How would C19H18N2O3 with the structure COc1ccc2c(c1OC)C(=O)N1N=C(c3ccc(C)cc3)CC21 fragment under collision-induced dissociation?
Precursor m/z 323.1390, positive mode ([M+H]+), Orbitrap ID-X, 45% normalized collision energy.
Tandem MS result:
s (> 30 %): m/z 192.066 [C10H10NO3+]
m (5–30 %): m/z 132.081 [C9H10N+] / 164.071 [C9H10NO2+] / 174.055 [C10H8NO2+] / 177.042 [C9H7NO3+]
w (≤ 5 %): m/z 91.054 [C7H7+] / 105.070 [C8H9+] / 118.065 [C8H8N+] / 148.039 [C8H6NO2+] / 149.047 [C8H7NO2+] / 190.050 [C10H8NO3+] / 323.139 [C19H19N2O3+]
